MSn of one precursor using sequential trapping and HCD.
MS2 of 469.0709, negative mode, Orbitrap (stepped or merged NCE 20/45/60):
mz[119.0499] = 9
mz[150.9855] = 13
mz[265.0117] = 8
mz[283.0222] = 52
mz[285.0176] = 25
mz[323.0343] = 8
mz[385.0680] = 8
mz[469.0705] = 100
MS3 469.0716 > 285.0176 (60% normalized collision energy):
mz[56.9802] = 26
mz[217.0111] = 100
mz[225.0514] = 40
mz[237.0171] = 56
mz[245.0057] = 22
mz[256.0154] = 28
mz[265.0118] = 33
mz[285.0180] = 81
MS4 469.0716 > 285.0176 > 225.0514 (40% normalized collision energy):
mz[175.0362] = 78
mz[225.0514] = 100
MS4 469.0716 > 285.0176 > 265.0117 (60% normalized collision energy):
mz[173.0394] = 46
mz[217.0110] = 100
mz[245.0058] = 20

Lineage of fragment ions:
C25H16F3O4S- -(C6H10F2O4)-> C19H6FS- -(FH)-> C19H5S-
Ion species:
[M-H]-
Formula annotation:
C25H17F3O4S
Chemical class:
Cinnamic acids
Predicted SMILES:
CC(F)(F)c1cc(F)ccc1-c1sc2cc(O)ccc2c1Oc1ccc(C=CC(=O)O)cc1
